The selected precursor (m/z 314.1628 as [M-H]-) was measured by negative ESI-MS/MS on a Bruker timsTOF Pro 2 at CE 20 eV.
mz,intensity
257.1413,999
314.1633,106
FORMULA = C16H21N5O2
FRAGMENTS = 257.1413 C14H17N4O-
SMILES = CNC(=O)Nc1ccc(NC(=O)c2cnn(CC(C)C)c2)cc1
